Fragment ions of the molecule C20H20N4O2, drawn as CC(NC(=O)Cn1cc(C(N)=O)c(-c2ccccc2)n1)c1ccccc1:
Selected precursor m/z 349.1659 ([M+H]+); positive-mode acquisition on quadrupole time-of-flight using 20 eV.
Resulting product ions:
strong (>30%): 105.0711 [C8H9+] 245.1041 [C12H13N4O2+]
medium (5-30%): 228.0771 [C12H10N3O2+]
weak (<5%): 200.0825 [C11H10N3O+] 349.1660 [C20H21N4O2+]
CCS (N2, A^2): 193.4
